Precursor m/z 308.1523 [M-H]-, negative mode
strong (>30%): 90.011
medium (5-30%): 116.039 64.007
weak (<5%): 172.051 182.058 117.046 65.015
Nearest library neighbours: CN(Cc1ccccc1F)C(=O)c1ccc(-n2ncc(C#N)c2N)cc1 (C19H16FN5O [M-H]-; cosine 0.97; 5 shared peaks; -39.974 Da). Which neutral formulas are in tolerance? C9H21ClFN9 (+1.1 ppm), C14H20FN5O2 (-1.7 ppm), C17H19N5O (+2.0 ppm); 22 CHNOPSFCl formulas within 10 ppm. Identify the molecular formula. C17H19N5O. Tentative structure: CC(C1CC1)N(C)C(=O)c1ccc(-n2ncc(C#N)c2N)cc1. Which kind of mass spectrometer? Bruker timsTOF Pro 2. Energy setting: 60 eV. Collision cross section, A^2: 181.2.
